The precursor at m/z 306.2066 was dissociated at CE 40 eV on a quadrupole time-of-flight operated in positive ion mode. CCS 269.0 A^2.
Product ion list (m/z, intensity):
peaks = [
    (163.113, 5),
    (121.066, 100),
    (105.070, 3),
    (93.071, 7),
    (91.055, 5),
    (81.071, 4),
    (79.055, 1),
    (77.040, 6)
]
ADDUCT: [M+H]+
NEUTRAL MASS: 305.1991
PRECURSOR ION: C18H28NO3+
DIAGNOSTIC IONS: 91.055 = benzyl/tropylium; 77.040 = phenyl
FORMULA: C18H27NO3
RDBE: 6
SMILES: Cc1ccc(CNC(=O)C2CCC(O)CC2)c(OC(C)C)c1
